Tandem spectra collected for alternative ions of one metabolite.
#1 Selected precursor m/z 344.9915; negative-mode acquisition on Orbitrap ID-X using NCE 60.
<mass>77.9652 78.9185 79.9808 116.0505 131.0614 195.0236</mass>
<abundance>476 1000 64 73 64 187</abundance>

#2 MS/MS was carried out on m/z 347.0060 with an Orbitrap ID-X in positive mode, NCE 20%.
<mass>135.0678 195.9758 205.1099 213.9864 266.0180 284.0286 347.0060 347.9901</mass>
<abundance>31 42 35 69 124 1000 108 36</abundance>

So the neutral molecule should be 345.9988 from 344.9915 as [M-H]-; 345.9987 from 347.0060 as [M+H]+.
Q: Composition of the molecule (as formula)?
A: C12H15BrN2O3S
Q: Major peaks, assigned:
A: from the [M+H]+ precursor, 266.0180 C12H13BrNO+; 195.9758 C8H7BrN+
Q: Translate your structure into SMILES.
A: c12cc(S(N)(=O)=O)c(Br)cc1CCN2C(=O)C(C)C
